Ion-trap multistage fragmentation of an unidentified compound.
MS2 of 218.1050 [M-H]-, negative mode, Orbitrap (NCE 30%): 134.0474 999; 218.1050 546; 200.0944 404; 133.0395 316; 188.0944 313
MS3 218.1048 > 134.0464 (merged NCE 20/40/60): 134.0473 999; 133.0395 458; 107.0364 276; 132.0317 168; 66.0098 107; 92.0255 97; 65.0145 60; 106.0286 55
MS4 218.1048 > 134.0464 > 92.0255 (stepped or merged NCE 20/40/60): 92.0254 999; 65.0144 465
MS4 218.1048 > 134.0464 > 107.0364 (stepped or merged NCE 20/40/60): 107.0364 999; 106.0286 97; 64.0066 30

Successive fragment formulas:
C10H12N5O- -(C5H8O)-> C5H4N5- -(CH2N2)-> C4H2N3-
C10H12N5O- -(C5H8O)-> C5H4N5- -(CHN)-> C4H3N4-
Assigned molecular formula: C10H13N5O
Anyone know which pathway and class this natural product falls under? Alkaloids > Pseudoalkaloids > Purine alkaloids
Connectivity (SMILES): CC(=CCNc1ncnc2nc[nH]c12)CO
Structure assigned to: trans-Zeatin
Detected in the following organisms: Zea mays, Solanum lycopersicum, Arabidopsis thaliana, Agrobacterium tumefaciens and others
